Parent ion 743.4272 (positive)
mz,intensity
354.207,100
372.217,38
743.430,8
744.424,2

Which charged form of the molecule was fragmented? [2M+H]+
Uncharged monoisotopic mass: 371.2097
Empirical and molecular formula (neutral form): C22H29NO4
Enter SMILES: COC(=O)c1ccc(CCNC(=O)CC23CC4CC(CC(O)(C4)C2)C3)cc1
Instrument: Bruker timsTOF Pro 2
Energy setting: 20 eV
CCS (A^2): 265.1
